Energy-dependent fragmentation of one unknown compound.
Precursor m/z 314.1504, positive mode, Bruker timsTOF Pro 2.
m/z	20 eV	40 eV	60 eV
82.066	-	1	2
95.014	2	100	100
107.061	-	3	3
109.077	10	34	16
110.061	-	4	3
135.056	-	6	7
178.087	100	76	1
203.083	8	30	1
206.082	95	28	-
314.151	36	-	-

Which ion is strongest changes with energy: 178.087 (C10H12NO2+) at the low end, 95.014 (C5H3O2+) at the high end.
Give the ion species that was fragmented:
[M+H]+
Assign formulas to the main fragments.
206.082 C11H12NO3+; 203.083 C11H11N2O2+; 178.087 C10H12NO2+; 109.077 C6H9N2+; 95.014 C5H3O2+
Which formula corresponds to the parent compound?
C17H19N3O3
Elucidated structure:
c1ccoc1C(=O)N1CCCCC1C(=O)Nc1cccnc1C
